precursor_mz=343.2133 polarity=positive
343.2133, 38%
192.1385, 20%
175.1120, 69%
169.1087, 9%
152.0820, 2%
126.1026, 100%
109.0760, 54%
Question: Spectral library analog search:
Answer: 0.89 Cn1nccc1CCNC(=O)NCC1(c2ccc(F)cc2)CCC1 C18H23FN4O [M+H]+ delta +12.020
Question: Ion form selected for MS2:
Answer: [M+H]+
Question: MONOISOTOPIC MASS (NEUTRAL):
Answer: 342.2056
Question: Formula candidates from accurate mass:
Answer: C19H26N4O2 (+1.3 ppm), C14H29F3N4S (-1.4 ppm), C16H30ClF3N2 (+3.1 ppm); 16 CHNOPSFCl formulas within 5 ppm
Question: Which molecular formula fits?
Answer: C19H26N4O2
Question: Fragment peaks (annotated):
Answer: 192.1385 C12H18NO+, 175.1120 C12H15O+, 169.1087 C7H13N4O+, 126.1026 C6H12N3+, 109.0760 C6H9N2+
Question: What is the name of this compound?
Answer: 1-{1-methoxy-6,7,8,9-tetrahydro-5H-benzo[7]annulen-6-yl}-3-[2-(1-methyl-1H-pyrazol-4-yl)ethyl]urea
Question: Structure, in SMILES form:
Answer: COc1cccc2c1CCCC(NC(=O)NCCc1cnn(C)c1)C2
Question: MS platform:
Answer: Orbitrap ID-X
Question: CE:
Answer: 15% (normalized)
